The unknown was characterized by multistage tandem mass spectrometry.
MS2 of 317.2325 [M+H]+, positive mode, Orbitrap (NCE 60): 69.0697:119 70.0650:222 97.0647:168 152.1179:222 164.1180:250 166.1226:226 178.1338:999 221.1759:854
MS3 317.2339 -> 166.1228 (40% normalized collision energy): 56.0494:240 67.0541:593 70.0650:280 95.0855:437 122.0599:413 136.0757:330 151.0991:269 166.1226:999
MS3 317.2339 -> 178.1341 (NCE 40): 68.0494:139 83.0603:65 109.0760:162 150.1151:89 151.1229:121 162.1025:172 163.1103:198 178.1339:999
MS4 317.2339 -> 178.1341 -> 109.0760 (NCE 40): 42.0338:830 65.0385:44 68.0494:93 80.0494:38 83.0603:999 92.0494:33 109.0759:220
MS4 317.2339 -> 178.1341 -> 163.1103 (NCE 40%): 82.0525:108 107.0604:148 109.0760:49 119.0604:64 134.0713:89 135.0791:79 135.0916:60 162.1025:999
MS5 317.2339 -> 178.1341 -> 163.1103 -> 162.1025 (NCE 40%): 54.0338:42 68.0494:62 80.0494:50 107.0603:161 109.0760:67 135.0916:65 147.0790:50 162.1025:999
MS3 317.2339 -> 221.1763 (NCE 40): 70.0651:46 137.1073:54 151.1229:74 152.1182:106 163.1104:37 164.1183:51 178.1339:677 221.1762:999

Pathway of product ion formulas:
C18H29N4O+ -(C8H13N3)-> C10H16NO+
C18H29N4O+ -(C8H13NO)-> C10H16N3+ -(C4H7N)-> C6H9N2+
C18H29N4O+ -(C8H13NO)-> C10H16N3+ -(CH3)-> C9H13N3+ -(H)-> C9H12N3+
C18H29N4O+ -(C6H8O)-> C12H21N4+
1. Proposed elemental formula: C18H28N4O
2. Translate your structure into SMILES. Cc1cc(N2CCN(C(=O)C3CC3(C)C)CC2)nc(C(C)C)n1
